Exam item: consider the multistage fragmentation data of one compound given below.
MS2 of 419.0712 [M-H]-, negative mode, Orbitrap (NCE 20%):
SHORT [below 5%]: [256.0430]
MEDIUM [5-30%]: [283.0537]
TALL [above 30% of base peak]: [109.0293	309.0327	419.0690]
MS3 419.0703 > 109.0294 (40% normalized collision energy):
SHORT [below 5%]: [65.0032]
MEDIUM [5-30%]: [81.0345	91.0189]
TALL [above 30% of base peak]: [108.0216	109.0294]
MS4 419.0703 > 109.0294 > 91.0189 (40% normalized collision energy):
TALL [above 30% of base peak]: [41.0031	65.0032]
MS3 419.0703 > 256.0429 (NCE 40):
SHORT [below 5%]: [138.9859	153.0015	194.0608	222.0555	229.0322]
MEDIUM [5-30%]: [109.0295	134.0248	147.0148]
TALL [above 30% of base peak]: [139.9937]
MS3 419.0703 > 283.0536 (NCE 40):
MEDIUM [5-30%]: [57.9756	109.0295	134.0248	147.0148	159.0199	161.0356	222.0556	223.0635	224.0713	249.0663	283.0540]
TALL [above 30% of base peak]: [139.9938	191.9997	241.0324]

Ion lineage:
C22H15N2O5S- -(C16H10N2O3S)-> C6H5O2- -(H2O)-> C6H3O-
C22H15N2O5S- -(C7H4O3)-> C15H11N2O2S-
Q: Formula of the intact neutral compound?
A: C22H16N2O5S
Q: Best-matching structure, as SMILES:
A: Oc1ccc(-c2nc(NC(=O)c3ccc(O)c(O)c3)sc2-c2ccccc2)cc1O
Q: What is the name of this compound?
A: COH29
